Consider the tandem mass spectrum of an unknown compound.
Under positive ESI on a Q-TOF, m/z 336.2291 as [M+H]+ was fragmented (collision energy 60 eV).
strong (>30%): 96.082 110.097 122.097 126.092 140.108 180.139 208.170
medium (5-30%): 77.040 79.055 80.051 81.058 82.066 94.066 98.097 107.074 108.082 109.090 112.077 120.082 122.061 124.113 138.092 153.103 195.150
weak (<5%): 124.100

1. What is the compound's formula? C18H29N3O3
2. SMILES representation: OC1(Cc2nc(C3CC3)no2)CCCN(CCOCC2CCC2)C1
